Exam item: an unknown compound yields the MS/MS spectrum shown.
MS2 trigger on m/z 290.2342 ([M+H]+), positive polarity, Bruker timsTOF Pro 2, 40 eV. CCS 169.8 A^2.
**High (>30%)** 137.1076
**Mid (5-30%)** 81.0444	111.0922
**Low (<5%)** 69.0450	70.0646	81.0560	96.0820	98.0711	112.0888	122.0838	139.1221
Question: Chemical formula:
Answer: C16H27N5
Question: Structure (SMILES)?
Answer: c1(C)c(C(C)NCc2cnn(C(C)(C)C)c2)c(C)nn1C
